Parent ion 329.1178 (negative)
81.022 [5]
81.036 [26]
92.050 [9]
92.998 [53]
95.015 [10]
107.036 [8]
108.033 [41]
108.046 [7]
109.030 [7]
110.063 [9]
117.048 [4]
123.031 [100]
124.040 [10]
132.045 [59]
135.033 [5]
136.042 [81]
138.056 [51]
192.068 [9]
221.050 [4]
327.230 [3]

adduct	[M-H]-
formula	C14H22N2O5S
fragments	138.056 C7H8NO2-, 136.042 C7H6NO2-, 132.045 C8H6NO-, 124.040 C6H6NO2-, 95.015 C5H3O2-, 92.998 C5HO2-, 92.050 C6H6N-, 81.036 C5H5O-
groups	amide, alcohol, sulfonamide, furan
smiles	CCC1(O)CN(C(=O)c2ccc(S(=O)(=O)NC(C)(C)C)o2)C1
instrument	Bruker timsTOF Pro 2
collision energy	40 eV
ccs	181.4
